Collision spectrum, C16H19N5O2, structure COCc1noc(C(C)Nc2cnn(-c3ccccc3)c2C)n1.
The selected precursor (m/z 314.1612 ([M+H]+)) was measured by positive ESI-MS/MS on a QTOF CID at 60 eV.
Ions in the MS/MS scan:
[77.0389,100%] [C6H5+] [80.0497,14%] [83.0606,13%] [C4H7N2+]
[107.0608,36%] [C6H7N2+] [117.0575,19%] [118.0655,76%]
[130.0657,32%] [157.0760,16%] [C10H9N2+]
CCS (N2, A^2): 173.0
